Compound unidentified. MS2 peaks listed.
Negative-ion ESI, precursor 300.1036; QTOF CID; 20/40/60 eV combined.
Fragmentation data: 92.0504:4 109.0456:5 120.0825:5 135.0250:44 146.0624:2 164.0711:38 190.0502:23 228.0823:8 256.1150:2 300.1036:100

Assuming [M-H]-, what neutral mass results? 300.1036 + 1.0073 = 301.1109 Da.
Of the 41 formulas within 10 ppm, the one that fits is C17H16FNO3 (-1.8 ppm, RDBE 10).
The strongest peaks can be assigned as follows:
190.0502 C10H8NO3-, loss of C7H7F
164.0711 C9H10NO2-, loss of C8H5FO
135.0250 C8H4FO-, loss of C9H11NO2
109.0456 C7H6F-, loss of C10H9NO3
92.0504 C6H6N-, loss of C11H9FO3
Candidate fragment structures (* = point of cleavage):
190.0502 *C(=O)Nc1ccc(CCC(=O)O)cc1
164.0711 *Nc1ccc(CCC(=O)O)cc1
135.0250 *C(=O)Cc1ccc(F)cc1
109.0456 *Cc1ccc(F)cc1
The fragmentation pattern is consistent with O=C(O)CCc1ccc(NC(=O)Cc2ccc(F)cc2)cc1, formula C17H16FNO3.
